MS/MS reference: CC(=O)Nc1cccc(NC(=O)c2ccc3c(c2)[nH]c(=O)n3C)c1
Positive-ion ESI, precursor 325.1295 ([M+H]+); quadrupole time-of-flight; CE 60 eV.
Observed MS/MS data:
176.0584 <6>
175.0502 <42>
154.0648 <6>
149.0725 <10>
147.0561 <91>
134.0503 <7>
134.0449 <5>
119.0614 <100>
118.0530 <6>
92.0506 <61>
91.0417 <6>
